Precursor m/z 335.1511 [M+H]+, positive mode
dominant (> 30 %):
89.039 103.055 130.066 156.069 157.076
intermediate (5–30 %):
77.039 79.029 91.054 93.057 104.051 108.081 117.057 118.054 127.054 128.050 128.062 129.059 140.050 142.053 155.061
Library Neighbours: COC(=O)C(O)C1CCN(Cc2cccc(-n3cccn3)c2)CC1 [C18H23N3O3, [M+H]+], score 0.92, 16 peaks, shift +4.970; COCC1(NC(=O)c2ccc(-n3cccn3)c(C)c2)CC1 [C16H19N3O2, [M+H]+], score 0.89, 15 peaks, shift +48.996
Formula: C19H18N4O2
Smiles: Cc1cccc(NC(=O)C(=O)NCc2cccc(-n3cccn3)c2)c1
Instrument: Bruker timsTOF Pro 2
Collision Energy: 60 eV
Ccs: 184.2
